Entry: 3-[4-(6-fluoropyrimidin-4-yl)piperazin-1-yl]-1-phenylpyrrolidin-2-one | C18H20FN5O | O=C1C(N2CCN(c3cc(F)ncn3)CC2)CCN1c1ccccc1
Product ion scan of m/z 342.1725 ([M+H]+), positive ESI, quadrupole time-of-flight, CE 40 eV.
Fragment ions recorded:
70.0658/2(C4H8N+) 77.0391/4(C6H5+) 79.0545/2(C6H7+) 93.0452/3(C5H5N2+) 97.0199/3(C4H2FN2+) 98.0604/2(C5H8NO+) 106.0659/79 113.0520/4 132.0814/5 140.0628/100(C6H7FN3+) 160.0764/7(C10H10NO+) 166.0782/57(C8H9FN3+) 173.1077/7(C11H13N2+) 203.1186/5(C12H15N2O+) 209.1196/33(C10H14FN4+)
